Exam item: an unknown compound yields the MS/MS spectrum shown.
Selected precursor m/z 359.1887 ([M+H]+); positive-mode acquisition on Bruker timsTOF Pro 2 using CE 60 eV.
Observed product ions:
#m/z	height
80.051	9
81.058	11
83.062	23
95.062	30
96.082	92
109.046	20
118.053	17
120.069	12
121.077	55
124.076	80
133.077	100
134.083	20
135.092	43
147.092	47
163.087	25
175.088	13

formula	C19H23FN4O2
smiles	Cn1ccnc1C1C(CNC(=O)Cc2cccc(F)c2)CCC(=O)N1C
name	2-(3-fluorophenyl)-N-{[(2S,3R)-1-methyl-2-(1-methyl-1H-imidazol-2-yl)-6-oxopiperidin-3-yl]methyl}acetamide
